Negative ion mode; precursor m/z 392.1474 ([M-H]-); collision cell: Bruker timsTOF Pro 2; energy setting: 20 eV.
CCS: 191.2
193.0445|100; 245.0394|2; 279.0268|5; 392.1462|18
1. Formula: C19H27N3O2S2
2. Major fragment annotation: 279.0268 C12H11N2O2S2-, 193.0445 C9H9N2OS-
3. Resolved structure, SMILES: C(C)(SCc1nc2sc(C)c(C)c2c(=O)[nH]1)C(=O)N1CCC(C)CC1C
